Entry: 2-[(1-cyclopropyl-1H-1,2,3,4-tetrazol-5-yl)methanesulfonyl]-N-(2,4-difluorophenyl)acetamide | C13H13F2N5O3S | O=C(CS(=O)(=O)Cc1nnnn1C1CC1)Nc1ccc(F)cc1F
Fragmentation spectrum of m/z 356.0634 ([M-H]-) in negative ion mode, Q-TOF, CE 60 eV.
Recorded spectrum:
158.028 (100), 101.965 (83, C2NO2S-), 161.053 (56), 116.989 (53, CHN4OS-), 135.037 (44), 78.986 (20, CH3O2S-), 149.051 (15), 161.049 (12), 63.961 (10, O2S-), 168.025 (9), 159.037 (9), 253.006 (6), 143.004 (6), 163.032 (5), 128.033 (5, C6H4F2N-), 161.014 (4, C3H5N4O2S-), 76.969 (4, CHO2S-), 141.996 (3), 141.049 (3), 149.055 (2)
